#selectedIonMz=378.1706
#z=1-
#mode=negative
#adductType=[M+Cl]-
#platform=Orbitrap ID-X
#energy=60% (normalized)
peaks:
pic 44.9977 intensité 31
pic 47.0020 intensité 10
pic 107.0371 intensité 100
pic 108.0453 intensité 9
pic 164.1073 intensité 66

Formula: C18H25N5O2
Precursor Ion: C18H25ClN5O2-
Smiles: c1c(NC(=O)NC2CCc3nc(C)nn3C2)cccc1OCC(C)C
